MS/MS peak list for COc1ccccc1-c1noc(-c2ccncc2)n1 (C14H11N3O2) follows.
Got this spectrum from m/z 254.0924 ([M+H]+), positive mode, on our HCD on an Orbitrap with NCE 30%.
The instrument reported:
strong, above 30% of base peak: 79.041 | medium, 5-30%: 106.028; 107.036; 111.031; 254.093 | weak, below 5%: 211.074
